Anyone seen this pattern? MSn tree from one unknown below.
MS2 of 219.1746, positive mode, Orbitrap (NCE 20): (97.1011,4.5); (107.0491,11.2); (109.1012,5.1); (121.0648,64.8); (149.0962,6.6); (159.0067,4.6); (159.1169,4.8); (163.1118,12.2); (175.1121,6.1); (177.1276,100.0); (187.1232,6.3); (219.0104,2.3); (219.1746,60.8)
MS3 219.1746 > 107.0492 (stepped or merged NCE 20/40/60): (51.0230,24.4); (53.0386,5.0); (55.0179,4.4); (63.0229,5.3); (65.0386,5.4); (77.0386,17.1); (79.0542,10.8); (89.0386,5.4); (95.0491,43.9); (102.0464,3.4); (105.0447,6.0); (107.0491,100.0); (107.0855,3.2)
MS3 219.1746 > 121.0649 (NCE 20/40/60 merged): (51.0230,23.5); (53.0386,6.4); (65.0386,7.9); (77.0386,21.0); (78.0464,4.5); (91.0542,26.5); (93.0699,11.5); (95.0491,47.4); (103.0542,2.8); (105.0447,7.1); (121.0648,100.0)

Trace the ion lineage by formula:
C15H23O+ -(C8H16)-> C7H7O+
C15H23O+ -(C7H14)-> C8H9O+
{"adduct": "[M+H]+", "formula": "C15H22O", "np_class": "Terpenoids > Sesquiterpenoids", "smiles": "CC1CCCC2=CC(=O)C3C(C3(C)C)C21C", "name": "Aristolone"}
